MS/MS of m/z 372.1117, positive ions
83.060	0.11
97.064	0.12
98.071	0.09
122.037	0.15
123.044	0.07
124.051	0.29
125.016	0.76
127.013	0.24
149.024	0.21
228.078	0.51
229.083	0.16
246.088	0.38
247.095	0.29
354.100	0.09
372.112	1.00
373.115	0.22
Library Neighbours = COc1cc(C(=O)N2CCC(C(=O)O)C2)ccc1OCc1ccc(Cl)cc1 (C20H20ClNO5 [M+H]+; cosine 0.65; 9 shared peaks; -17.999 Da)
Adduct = [M+H]+
Formula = C19H18ClN3O3
Diagnostic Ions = 125.016 = chlorobenzyl
Rdbe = 12
Smiles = COc1cc(C(=O)Nc2ccn(C)n2)ccc1OCc1ccccc1Cl
Instrument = Bruker timsTOF Pro 2
Collision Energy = stepped 20/40/60 eV
Ccs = 194.8
